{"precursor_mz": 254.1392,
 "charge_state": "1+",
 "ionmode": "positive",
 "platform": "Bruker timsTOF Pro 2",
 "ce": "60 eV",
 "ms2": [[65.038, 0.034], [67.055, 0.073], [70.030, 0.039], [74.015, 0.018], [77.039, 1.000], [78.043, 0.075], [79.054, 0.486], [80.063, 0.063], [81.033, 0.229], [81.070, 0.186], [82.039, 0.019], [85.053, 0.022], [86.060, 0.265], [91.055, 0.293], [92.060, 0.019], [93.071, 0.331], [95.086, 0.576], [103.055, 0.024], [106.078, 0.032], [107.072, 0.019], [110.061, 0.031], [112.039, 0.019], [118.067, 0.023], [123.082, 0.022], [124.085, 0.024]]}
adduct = [M+H]+
formula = C13H19NO4
groups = carboxylic acid; amide; morpholine
smiles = O=C(O)C1CN(C(=O)C2C3CCCCC32)CCO1
